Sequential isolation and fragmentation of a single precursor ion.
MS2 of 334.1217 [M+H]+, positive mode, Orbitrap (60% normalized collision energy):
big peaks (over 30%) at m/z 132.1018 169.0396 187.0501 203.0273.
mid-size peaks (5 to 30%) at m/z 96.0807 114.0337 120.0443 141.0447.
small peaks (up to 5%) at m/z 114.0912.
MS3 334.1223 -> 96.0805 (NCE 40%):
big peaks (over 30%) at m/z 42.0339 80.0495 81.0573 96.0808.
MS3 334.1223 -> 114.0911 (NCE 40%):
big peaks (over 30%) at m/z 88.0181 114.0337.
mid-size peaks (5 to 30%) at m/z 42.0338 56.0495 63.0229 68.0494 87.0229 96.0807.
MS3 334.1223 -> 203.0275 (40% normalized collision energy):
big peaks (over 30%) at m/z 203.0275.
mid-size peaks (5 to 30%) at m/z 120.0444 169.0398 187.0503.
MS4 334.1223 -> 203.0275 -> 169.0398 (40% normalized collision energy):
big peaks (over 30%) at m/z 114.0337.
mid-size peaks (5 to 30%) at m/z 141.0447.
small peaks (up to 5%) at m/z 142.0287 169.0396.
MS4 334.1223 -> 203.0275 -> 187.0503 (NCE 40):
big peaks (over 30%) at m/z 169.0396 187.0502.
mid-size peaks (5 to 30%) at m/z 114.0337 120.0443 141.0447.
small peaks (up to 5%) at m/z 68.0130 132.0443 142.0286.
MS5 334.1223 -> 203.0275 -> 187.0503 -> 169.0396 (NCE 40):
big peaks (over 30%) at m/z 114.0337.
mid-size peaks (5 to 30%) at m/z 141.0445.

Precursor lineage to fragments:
C16H20N3O3S+ -(C10H10N2O3S)-> C6H10N+
C16H20N3O3S+ -(C10H8N2O2S)-> C6H12NO+
C16H20N3O3S+ -(C6H13NO2)-> C10H7N2OS+ -(H2S)-> C10H5N2O+
1. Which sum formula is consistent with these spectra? C16H19N3O3S
2. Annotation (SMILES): O=C(c1ncsc1Nc1ccccc1)N1CC(CO)C(CO)C1
